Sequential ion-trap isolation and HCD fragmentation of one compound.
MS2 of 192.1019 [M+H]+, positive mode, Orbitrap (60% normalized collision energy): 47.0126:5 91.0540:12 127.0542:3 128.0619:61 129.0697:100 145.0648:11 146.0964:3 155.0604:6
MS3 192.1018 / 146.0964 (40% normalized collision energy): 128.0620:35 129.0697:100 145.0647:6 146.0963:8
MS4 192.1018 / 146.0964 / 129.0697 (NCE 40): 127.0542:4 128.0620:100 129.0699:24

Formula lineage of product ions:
C11H14NO2+, minus CH2O2 gives C10H12N+, minus H3N gives C10H9+
1. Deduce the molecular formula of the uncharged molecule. C11H13NO2
2. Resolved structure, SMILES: NC1(C(=O)O)CCc2ccccc2C1
